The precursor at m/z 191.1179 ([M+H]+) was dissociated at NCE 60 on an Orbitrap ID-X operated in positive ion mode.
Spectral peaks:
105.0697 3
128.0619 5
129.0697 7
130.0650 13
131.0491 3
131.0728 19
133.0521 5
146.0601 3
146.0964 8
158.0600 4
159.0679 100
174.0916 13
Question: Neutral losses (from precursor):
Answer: H3N (ammonia) to 174.0916
Question: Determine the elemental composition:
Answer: C11H14N2O
Question: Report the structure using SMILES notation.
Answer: Cc1[nH]c2ccc(O)cc2c1CCN
Question: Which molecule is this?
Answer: 2-Methyl-5-hydroxytryptamine
